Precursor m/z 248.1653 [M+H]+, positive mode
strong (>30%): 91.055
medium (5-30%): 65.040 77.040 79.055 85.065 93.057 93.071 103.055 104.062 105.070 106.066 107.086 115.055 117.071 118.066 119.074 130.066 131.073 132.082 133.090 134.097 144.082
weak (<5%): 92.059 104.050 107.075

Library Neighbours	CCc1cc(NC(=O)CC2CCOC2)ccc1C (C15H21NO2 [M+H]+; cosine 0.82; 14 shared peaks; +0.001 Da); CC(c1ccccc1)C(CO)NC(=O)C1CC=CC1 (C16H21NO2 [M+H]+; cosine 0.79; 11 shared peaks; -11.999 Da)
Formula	C15H21NO2
Fragments	115.055 C9H7+, 91.055 C7H7+, 77.040 C6H5+
Smiles	CCc1cc(NC(=O)C2(C)CCOC2)ccc1C
Instrument	Bruker timsTOF Pro 2
Collision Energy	60 eV
Ccs	162.5
